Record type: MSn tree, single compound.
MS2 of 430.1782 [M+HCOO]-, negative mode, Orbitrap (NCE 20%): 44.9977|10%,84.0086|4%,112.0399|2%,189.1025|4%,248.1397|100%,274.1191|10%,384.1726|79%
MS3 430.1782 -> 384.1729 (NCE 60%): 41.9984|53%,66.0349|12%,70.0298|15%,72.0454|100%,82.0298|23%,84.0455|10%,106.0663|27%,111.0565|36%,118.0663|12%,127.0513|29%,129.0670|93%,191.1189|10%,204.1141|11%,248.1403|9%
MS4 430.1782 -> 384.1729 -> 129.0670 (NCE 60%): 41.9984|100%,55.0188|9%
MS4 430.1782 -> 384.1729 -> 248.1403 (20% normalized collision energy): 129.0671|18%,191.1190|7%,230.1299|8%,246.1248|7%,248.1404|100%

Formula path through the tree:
C22H25FN3O5- -(CH2O2)-> C21H23FN3O3- -(C16H14FNO)-> C5H9N2O2-
C22H25FN3O5- -(CH2O2)-> C21H23FN3O3- -(C8H5FO)-> C13H18N3O2-
Formula	C21H24FN3O3
Smiles	c1cc(CNC(=O)C2CC(O)CN2C(=O)Cc2ccccc2F)c(CC)cn1
